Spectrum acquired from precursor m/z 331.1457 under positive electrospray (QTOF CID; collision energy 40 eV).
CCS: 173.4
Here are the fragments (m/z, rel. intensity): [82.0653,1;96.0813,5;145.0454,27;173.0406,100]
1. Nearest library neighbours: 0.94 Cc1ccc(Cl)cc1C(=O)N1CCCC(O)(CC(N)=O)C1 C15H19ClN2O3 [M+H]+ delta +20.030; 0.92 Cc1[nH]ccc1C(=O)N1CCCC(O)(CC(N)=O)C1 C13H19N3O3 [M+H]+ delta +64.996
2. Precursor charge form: [M+H]+
3. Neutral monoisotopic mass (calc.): 330.1380
4. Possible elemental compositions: C18H19FN2O3 (+1.4 ppm), C11H16F2N8O2 (+6.0 ppm), C14H25ClF2O4 (-7.6 ppm); 57 CHNOPSFCl formulas within 10 ppm
5. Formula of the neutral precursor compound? C18H19FN2O3
6. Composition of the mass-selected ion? C18H20FN2O3+
7. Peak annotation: 173.0406 C11H6FO+, 145.0454 C10H6F+, 96.0813 C6H10N+
8. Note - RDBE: 10
9. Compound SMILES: NC(=O)CC1(O)CCCN(C(=O)c2ccc(F)c3ccccc23)C1
